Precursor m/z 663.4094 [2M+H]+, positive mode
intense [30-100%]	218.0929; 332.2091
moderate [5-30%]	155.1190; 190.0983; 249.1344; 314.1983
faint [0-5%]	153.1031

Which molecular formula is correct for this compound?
C17H25N5O2
Moieties:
amide; secondary amine; pyridine; piperidine; pyrazole
Putative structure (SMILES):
Cc1cc(C)c2c(OCC(=O)N(C)C3CCNCC3)nn(C)c2n1
Instrument:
Bruker timsTOF Pro 2
Which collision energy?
40 eV
Collision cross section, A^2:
256.2
